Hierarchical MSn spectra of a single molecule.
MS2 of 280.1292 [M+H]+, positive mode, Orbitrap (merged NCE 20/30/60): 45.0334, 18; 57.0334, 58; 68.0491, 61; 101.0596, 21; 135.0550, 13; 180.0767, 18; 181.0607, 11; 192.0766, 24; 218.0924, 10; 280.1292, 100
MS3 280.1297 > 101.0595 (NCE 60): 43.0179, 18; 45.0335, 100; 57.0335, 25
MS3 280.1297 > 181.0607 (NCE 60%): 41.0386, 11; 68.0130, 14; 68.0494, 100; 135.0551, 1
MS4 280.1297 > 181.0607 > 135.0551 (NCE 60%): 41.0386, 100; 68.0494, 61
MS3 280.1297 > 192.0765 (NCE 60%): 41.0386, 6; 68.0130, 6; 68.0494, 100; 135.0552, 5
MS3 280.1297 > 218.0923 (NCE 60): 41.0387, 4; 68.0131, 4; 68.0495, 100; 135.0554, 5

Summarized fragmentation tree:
C13H18N3O4+ -(C8H9N3O2)-> C5H9O2+
C13H18N3O4+ -(C4H8O2)-> C9H10N3O2+
C13H18N3O4+ -(C2H6O2)-> C11H12N3O2+
Composition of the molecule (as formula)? C13H17N3O4. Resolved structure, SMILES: O=C(NCC1COCCO1)c1cc(=O)[nH]c(C2CC2)n1.
